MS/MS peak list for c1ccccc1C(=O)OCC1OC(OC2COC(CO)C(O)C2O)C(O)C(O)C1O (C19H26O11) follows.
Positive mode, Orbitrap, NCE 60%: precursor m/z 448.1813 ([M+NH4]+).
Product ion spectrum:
dominant, > 30 %: 105.0332. intermediate, 5–30 %: 95.0489.
